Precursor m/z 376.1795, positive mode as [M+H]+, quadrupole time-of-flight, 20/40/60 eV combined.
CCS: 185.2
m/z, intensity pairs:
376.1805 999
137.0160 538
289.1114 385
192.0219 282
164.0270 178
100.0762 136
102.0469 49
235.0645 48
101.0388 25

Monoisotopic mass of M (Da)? 375.1714. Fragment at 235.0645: C12H12ClN2O+. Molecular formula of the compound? C20H26ClN3O2. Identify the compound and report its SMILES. Clc1cccc(-c2nc(CN3CCCC(CN4CCOCC4)C3)co2)c1.
